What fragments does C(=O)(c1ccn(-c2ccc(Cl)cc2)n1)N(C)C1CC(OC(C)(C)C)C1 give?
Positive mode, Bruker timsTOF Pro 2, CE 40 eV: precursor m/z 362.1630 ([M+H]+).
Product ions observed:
30-100%: 205.0170
5-30%: 142.0538, 223.0287
CCS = 286.3
